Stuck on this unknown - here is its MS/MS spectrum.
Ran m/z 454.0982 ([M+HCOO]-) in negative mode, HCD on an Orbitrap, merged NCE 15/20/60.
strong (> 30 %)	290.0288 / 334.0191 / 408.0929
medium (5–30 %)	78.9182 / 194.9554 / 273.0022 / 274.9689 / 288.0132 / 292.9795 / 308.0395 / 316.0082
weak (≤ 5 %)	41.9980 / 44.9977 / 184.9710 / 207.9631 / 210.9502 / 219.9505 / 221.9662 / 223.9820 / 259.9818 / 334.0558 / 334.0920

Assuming [M+HCOO]-, what neutral mass results? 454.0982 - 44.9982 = 409.1000 Da.
The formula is C18H24BrN3O3 (-0.3 ppm, RDBE 8).
My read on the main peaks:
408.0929 C18H23BrN3O3-, loss of formic acid from the adduct (CH2O2)
334.0191 C14H13BrN3O2-, loss of C5H12O3
316.0082 C14H11BrN3O-, loss of C5H14O4
308.0395 C13H15BrN3O-, loss of C6H10O4
290.0288 C13H13BrN3-, loss of C6H12O5
288.0132 C13H11BrN3-, loss of C6H14O5
273.0022 C13H10BrN2-, loss of C6H15NO5
78.9182 Br-, loss of C19H25N3O5; bromide
Fragment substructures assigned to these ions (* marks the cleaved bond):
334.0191 *C(=O)N1C2CCC(C2)C1C(=O)Nc1ccc(Br)cc1N
308.0395 *N1C2CCC(C2)C1C(=O)Nc1ccc(Br)cc1N
Pretty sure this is CC(C)(C)OC(=O)N1C2CCC(C2)C1C(=O)Nc1ccc(Br)cc1N - formula checks out as C18H24BrN3O3.
